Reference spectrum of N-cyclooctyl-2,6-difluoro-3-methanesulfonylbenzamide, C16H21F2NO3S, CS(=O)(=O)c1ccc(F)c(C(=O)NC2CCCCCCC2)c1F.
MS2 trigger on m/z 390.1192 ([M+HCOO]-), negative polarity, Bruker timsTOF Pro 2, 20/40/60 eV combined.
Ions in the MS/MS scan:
107.031 : 99, 170.992 : 25, 190.998 : 1000, 344.113 : 92
CCS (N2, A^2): 186.5
